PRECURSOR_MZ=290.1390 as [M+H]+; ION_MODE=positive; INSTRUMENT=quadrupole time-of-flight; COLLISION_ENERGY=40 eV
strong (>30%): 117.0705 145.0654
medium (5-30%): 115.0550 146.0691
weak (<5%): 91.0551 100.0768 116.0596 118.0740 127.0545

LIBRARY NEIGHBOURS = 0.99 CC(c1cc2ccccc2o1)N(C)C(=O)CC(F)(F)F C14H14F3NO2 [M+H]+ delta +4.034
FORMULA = C16H19NO4
SMILES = c1c(C(C)N(C)C(=O)CCCC(=O)O)oc2ccccc12
